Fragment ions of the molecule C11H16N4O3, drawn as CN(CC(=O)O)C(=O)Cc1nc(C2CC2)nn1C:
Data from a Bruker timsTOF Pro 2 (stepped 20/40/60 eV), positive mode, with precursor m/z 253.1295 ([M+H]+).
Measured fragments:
94.0658 10
95.0612 22
96.0687 17
136.0877 68 C7H10N3+
164.0827 51 C8H10N3O+
182.0933 34
207.1250 52 C10H15N4O+
253.1305 100 C11H17N4O3+
